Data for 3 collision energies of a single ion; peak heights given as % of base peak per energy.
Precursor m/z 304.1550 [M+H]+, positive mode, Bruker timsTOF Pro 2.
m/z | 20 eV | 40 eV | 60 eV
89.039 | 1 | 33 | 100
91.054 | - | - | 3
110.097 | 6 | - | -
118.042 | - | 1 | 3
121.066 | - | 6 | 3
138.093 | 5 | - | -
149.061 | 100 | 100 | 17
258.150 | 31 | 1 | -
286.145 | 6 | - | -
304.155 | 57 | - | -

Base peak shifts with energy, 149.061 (C9H9O2+) first, then 89.039 (C7H5+) at the top of the ramp.
Fragments: 258.150 C16H20NO2+; 149.061 C9H9O2+; 89.039 C7H5+
Formula: C17H21NO4
Smiles: COCc1ccc(C(=O)N2CC3CCCC3(C(=O)O)C2)cc1
